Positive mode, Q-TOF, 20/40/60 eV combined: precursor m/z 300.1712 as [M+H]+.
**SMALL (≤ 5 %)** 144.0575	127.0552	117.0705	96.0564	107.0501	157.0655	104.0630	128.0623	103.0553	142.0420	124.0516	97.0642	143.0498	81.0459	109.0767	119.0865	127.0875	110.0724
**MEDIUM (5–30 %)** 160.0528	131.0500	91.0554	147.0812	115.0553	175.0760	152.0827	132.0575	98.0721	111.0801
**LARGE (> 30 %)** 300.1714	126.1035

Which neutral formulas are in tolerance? C9H23ClFN7O (+0.9 ppm), C17H21N3O2 (+1.8 ppm), C14H25ClF3N (+3.9 ppm), C12H21F4N3O (+6.2 ppm), C10H18FN9O (+7.0 ppm); 23 CHNOPSFCl formulas within 10 ppm. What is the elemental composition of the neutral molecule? C17H21N3O2. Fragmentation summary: 160.0528 C8H6N3O+; 131.0500 C9H7O+; 126.1035 C6H12N3+. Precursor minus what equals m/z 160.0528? C9H16O. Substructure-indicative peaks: 91.0554 = benzyl/tropylium. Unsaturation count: 9. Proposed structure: CCc1cc(NC(=O)C2CC2c2ccccc2OC)n(C)n1.
